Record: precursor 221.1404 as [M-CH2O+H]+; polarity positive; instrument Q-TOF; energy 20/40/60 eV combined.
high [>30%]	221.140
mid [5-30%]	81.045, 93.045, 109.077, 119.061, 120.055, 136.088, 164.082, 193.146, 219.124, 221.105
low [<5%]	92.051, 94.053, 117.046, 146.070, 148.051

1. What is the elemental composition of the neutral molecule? C12H18N4O2
2. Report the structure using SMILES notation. CC(C)N(CC(N)=O)C(=O)c1n[nH]c2c1CCC2
3. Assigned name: 2-(1-{1H,4H,5H,6H-cyclopenta[c]pyrazol-3-yl}-N-(propan-2-yl)formamido)acetamide
